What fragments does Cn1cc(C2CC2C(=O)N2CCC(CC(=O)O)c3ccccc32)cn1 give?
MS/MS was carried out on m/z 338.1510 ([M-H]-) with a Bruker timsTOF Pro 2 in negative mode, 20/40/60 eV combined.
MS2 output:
major, above 30% of base peak: 294.1619, 338.1518. moderate, 5-30%: 146.0972, 163.0878, 266.1307. minor, below 5%: 94.0663, 144.0818.
